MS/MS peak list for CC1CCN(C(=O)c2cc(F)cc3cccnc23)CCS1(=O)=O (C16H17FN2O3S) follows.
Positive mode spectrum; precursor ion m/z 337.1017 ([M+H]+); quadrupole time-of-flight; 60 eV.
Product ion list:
99.023 (3), 119.030 (5), 126.035 (22), 146.041 (100), 154.041 (7), 174.036 (37)
Ion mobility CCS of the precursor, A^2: 169.6
